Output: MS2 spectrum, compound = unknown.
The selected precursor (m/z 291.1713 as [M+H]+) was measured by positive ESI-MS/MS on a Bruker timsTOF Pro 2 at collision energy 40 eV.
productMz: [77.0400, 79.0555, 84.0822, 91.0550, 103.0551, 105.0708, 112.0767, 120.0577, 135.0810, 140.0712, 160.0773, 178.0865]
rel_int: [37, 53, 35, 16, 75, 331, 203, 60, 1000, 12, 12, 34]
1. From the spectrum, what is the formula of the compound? C16H22N2O3
2. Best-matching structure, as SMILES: CNC(=O)C1(C(=O)NCCc2ccc(OC)cc2)CCC1
